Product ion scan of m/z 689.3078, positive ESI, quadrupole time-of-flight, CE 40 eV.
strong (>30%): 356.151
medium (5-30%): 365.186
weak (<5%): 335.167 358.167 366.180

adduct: [2M+Na]+
formula: C16H20FN5O2
